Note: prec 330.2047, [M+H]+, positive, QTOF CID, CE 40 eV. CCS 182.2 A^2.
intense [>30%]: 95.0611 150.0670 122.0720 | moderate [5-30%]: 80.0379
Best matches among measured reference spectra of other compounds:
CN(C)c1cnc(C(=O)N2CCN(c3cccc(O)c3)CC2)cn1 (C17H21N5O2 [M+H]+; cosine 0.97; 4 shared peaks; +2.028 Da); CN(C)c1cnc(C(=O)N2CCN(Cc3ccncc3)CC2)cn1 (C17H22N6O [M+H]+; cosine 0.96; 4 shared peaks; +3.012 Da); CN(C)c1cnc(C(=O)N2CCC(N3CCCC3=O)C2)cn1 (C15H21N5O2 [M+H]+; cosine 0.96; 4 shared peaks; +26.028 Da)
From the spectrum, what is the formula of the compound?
C16H23N7O
Assign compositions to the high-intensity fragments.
150.0670 C7H8N3O+, 122.0720 C6H8N3+, 95.0611 C5H7N2+
Mass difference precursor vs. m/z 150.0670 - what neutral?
C9H16N4
double_bond_equivalents:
9
Which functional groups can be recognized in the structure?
amide; piperidine
Predicted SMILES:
C1CN(C(=O)c2cnc(N(C)C)cn2)CCC1c1n[nH]c(CC)n1
